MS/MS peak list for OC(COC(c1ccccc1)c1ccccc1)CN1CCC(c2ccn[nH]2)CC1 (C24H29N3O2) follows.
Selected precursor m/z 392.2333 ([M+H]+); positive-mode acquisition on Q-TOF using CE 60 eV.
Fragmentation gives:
128.0625=4; 141.0703=4; 151.0547=7; 152.0625=94; 165.0702=90 C13H9+; 166.0776=36 C13H10+; 167.0859=100 C13H11+
